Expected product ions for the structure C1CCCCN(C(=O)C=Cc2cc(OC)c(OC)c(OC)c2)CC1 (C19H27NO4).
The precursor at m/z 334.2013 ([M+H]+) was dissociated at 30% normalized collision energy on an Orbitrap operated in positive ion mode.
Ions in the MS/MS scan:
**STRONG (above 30% of base peak)** 221.081 [C12H13O4+]
**MEDIUM (5-30%)** 114.128 [C7H16N+]; 334.202 [C19H28NO4+]
**WEAK (below 5%)** 140.107 [C8H14NO+]; 190.063 [C11H10O3+]; 193.086 [C11H13O3+]
